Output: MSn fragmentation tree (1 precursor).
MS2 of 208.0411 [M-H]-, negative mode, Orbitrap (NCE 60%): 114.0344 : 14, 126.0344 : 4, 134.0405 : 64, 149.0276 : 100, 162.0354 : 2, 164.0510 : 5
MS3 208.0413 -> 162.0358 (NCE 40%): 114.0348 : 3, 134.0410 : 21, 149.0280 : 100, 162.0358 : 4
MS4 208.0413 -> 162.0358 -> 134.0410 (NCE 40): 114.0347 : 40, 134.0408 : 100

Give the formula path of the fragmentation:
C10H7FNO3- -(CH2O2)-> C9H5FNO- -(CO)-> C8H5FN-
formula: C10H8FNO3
smiles: c1(F)ccc2c(c1)CC(=O)N2CC(=O)O
